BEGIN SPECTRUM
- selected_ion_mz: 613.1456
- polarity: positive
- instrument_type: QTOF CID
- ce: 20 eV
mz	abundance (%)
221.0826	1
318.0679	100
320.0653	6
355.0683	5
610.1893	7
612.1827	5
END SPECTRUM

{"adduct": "[2M+Na]+", "formula": "C16H13N3OS", "precursor_ion": "C32H26N6NaO2S2+", "rdbe": "12"}
